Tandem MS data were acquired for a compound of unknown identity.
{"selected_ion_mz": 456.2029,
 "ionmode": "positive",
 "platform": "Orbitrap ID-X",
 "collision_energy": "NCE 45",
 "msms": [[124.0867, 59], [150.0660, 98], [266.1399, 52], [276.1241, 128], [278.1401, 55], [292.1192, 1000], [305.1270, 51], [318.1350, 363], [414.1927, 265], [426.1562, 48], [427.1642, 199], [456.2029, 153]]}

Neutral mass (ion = [M+H]+): 456.2029 - 1.0073 = 455.1956 Da.
5 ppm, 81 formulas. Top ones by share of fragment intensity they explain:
C26H25N5O3 -0.3 ppm, 100%
C19H30F4N3O3P -1.0 ppm, 100%
C15H30FN7O6S -1.3 ppm, 100%
C21H26ClN9O +1.6 ppm, 100%
C20H26N9O2P +2.0 ppm, 100%
Parsimony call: C26H25N5O3 (-0.3 ppm, RDBE 17) beats C21H26ClN9O, which covers the fragments equally but needs more heteroatom kinds.
Consistent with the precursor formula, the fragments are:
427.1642 C24H21N5O3+, loss of C2H5
414.1927 C24H24N5O2+, loss of C2H2O
318.1350 C18H16N5O+, loss of C8H10O2
292.1192 C16H14N5O+, loss of C10H12O2
278.1401 C16H16N5+, loss of C10H10O3
276.1241 C16H14N5+, loss of C10H12O3
266.1399 C15H16N5+, loss of C11H10O3
Pieces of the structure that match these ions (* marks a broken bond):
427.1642 *Oc1cc(C2CC(=O)Nc3c2c(-c2ccccc2)nn3-c2nc(C)cc(C)n2)ccc1O
414.1927 *Nc1c(C(*)c2ccc(O)c(OCC)c2)c(-c2ccccc2)nn1-c1nc(C)cc(C)n1
318.1350 *C1CC(=O)Nc2c1c(-c1ccccc1)nn2-c1nc(C)cc(C)n1
292.1192 *C(=O)Nc1c(*)c(-c2ccccc2)nn1-c1nc(C)cc(C)n1
The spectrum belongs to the C26H25N5O3 compound CCOc1cc(C2CC(=O)Nc3c2c(-c2ccccc2)nn3-c2nc(C)cc(C)n2)ccc1O.
